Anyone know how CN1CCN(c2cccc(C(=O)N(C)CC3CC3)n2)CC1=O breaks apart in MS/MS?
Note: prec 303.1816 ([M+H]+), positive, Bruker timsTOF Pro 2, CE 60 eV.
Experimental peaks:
{162.1031, 100} C9H12N3+
{160.0874, 59} C9H10N3+
{146.0721, 31} C8H8N3+
{119.0612, 23} C7H7N2+
{105.0453, 13} C6H5N2+
{107.0613, 11} C6H7N2+
{121.0765, 11} C7H9N2+
{122.0841, 8} C7H10N2+
{92.0503, 7} C6H6N+
{78.0348, 7} C5H4N+
{132.0561, 6} C7H6N3+
{135.0922, 6} C8H11N2+
{178.0985, 5} C9H12N3O+
{94.0657, 5} C6H8N+
{144.0564, 5} C8H6N3+
{80.0503, 4} C5H6N+
